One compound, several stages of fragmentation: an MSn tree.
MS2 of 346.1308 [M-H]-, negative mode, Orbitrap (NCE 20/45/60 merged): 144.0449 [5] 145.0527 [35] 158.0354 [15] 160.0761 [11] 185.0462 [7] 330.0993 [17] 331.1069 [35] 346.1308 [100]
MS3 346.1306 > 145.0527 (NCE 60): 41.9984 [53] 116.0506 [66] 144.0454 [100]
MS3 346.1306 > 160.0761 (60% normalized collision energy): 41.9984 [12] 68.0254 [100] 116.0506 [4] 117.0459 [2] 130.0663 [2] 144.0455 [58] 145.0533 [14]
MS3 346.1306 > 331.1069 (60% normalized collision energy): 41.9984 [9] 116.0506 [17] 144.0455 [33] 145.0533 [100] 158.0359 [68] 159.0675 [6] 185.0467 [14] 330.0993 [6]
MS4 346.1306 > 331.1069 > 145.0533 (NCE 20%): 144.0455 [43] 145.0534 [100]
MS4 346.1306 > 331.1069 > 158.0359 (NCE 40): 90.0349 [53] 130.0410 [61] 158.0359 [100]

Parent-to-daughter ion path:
C19H16N5O2- -(C9H6N4O)-> C10H10NO-
C19H16N5O2- -(CH3)-> C18H13N5O2- -(C9H6N4O)-> C9H7NO-
1. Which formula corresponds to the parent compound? C19H17N5O2
2. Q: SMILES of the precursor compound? CC1(C)C(=O)Nc2ccc(C(=O)Nc3ccc(-n4cnnc4)cc3)cc21
